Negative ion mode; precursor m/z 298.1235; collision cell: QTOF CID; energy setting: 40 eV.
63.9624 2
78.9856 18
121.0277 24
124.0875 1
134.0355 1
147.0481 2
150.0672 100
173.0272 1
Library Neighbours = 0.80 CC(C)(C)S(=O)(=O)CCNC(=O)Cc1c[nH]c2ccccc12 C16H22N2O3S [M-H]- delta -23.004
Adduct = [M-H]-
Neutral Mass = 299.1304
Formula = C13H21N3O3S
Smiles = CCCc1cc(NC(=O)CS(=O)(=O)C2CCCC2)n[nH]1
Name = 2-(cyclopentanesulfonyl)-N-(5-propyl-1H-pyrazol-3-yl)acetamide
